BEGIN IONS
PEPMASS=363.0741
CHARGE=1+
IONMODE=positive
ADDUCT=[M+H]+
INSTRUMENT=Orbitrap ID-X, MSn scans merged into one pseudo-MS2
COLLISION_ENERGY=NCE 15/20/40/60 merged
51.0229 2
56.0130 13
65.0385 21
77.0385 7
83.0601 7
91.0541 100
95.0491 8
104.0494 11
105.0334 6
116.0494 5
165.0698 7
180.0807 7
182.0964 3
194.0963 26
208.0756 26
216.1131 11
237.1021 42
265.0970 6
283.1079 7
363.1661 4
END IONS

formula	C16H15N2O6P
precursor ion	C16H16N2O6P+
fragments	283.1079 C16H15N2O3+, 237.1021 C15H13N2O+, 208.0756 C14H10NO+, 194.0963 C14H12N+, 104.0494 C7H6N+, 91.0541 C7H7+, 77.0385 C6H5+, 56.0130 C2H2NO+
diagnostic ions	77.0385 = phenyl
rdbe	11
class	Benzene and substituted derivatives / Diphenylmethanes
name	Fosphenytoin
smiles	O=C1NC(c2ccccc2)(c2ccccc2)C(=O)N1COP(=O)(O)O
